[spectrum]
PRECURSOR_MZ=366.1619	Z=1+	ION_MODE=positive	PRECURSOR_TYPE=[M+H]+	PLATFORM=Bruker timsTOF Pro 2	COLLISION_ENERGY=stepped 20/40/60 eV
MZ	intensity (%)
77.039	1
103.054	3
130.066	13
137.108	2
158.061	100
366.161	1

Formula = C21H20FN3O2
Smiles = Cc1[nH]c2ccccc2c1C(=O)NC1CCN(Cc2ccc(F)cc2)C1=O
